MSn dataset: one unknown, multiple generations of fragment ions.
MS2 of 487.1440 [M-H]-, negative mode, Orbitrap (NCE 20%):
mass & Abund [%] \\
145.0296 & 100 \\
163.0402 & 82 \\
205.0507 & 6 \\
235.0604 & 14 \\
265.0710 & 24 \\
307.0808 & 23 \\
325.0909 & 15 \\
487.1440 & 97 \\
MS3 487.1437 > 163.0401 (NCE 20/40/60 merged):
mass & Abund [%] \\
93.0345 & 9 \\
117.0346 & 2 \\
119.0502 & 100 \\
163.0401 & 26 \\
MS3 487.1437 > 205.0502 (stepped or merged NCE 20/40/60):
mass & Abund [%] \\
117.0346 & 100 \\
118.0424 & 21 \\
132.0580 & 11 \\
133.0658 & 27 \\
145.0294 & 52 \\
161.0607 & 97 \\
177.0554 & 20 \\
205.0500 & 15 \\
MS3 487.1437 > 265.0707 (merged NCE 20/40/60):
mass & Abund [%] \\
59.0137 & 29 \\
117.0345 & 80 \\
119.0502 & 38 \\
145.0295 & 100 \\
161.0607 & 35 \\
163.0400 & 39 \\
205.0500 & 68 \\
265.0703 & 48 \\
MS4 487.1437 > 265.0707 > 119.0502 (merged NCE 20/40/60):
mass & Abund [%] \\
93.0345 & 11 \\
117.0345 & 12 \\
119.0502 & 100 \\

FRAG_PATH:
C21H27O13- -(C12H20O10)-> C9H7O3-
C21H27O13- -(C10H18O9)-> C11H9O4-
C21H27O13- -(C8H14O7)-> C13H13O6- -(C5H6O5)-> C8H7O-
formula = C21H28O13
class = Cinnamic acids and derivatives / Hydroxycinnamic acids and derivatives
smiles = O=C(C=Cc1ccc(O)cc1)OCC1OC(OC2(CO)OC(CO)C(O)C2O)C(O)C(O)C1O
